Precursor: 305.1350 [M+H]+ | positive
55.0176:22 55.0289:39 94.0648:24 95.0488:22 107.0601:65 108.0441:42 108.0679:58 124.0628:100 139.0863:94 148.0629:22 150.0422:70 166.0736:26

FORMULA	C13H16N6O3
FRAGMENTS	139.0863 C7H11N2O+, 108.0679 C6H8N2+, 107.0601 C6H7N2+
SMILES	COc1ccc(NC(C)=O)cc1NC(=O)CCn1cnnn1
INSTRUMENT	Orbitrap ID-X
COLLISION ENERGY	60% (normalized)
